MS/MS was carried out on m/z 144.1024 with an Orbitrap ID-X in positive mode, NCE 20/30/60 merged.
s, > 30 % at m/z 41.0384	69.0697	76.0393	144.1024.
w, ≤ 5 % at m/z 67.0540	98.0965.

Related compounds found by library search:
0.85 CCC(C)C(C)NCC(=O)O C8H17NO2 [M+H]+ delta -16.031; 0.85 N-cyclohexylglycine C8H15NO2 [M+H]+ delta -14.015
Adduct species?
[M+H]+
Theoretical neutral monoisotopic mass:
143.0946
Determine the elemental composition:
C7H13NO2
Connectivity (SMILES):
OC(=O)CNC1CCCC1
Which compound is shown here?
2-(cyclopentylamino)acetic acid
